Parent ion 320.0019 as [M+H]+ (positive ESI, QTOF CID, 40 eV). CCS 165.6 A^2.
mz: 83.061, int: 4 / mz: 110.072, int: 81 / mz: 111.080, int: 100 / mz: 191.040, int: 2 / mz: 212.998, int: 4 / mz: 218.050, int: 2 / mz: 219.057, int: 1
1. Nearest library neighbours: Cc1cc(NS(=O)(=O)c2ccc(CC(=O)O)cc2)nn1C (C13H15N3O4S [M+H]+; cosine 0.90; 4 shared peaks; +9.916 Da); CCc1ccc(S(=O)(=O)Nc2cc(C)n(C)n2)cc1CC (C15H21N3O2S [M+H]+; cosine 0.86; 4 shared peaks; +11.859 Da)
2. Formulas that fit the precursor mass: C10H11ClN3O3PS (-0.3 ppm), C11H11Cl2N3O2S (-0.9 ppm), C9H13Cl2FNO4P (+0.9 ppm), C9H4ClF2N5O4 (+8.3 ppm); 73 CHNOPSFCl formulas within 10 ppm
3. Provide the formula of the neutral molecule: C11H11Cl2N3O2S
4. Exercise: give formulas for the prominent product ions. 110.072 C5H8N3+, 83.061 C4H7N2+
5. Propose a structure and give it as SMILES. Cc1cc(NS(=O)(=O)c2cccc(Cl)c2Cl)nn1C
6. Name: 2,3-dichloro-N-(1,5-dimethyl-1H-pyrazol-3-yl)benzene-1-sulfonamide
